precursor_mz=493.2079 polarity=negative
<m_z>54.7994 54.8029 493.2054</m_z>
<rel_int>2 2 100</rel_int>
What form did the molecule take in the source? [M-H]-
Chemical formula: C25H34O10
Instrument: Orbitrap ID-X
CE: NCE 20%
